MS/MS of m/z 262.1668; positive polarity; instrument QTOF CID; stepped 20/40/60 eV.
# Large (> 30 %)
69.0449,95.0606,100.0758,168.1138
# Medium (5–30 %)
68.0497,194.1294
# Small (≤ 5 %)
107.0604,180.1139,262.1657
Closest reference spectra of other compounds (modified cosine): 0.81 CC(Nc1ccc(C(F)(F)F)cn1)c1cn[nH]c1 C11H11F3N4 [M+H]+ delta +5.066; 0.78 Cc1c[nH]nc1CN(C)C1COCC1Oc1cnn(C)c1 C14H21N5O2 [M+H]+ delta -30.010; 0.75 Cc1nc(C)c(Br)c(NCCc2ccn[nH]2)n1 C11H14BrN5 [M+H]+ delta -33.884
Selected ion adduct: [M+H]+
Molecular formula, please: C13H19N5O
Can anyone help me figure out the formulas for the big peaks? 194.1294 C10H16N3O+; 168.1138 C8H14N3O+; 100.0758 C5H10NO+; 95.0606 C5H7N2+; 69.0449 C3H5N2+
Any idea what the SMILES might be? c1c[nH]c(C2CC(OC)CN2Cc2c[nH]nc2C)n1
Putative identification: 4-{[(4R)-2-(1H-imidazol-2-yl)-4-methoxypyrrolidin-1-yl]methyl}-3-methyl-1H-pyrazole
